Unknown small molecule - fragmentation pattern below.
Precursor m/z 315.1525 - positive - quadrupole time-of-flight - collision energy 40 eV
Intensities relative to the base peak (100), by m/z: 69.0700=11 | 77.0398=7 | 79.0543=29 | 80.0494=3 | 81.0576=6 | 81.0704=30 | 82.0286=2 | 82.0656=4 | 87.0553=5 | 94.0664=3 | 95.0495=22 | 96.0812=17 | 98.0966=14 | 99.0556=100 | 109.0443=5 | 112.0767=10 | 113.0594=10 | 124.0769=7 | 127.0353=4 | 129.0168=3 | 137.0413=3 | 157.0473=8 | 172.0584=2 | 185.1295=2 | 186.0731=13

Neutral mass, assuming [M+H]+: 315.1525 - 1.0073 = 314.1452 Da.
Accurate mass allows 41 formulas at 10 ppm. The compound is C15H20F2N2O3 (+3.3 ppm, 6 rings plus double bonds).
The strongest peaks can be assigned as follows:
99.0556 C4H7N2O+, loss of C11H14F2O2
96.0812 C6H10N+, loss of C9H11F2NO3
95.0495 C6H7O+, loss of C9H14F2N2O2
81.0704 C6H9+, loss of C9H12F2N2O3
79.0543 C6H7+, loss of C9H14F2N2O3
Give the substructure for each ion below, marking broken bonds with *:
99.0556 *NC(=O)N1CC(*)C1
96.0812 *N1CC(C(*)(C)C)C1
Everything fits N-[2-(2,4-difluorophenoxy)ethyl]-3-(2-hydroxypropan-2-yl)azetidine-1-carboxamide, C15H20F2N2O3, SMILES CC(C)(O)C1CN(C(=O)NCCOc2ccc(F)cc2F)C1.
